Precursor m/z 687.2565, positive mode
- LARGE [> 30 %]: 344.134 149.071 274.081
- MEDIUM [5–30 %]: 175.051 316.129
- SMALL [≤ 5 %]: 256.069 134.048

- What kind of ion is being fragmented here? [2M+H]+
- Which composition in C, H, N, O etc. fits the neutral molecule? C14H16F3N5O2
- SMILES: COc1ccc(C(=O)N(CC(F)(F)F)C(C)C)cc1-n1cnnn1
- Instrument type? Bruker timsTOF Pro 2
- CE: 40 eV
- Collision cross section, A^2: 241.9
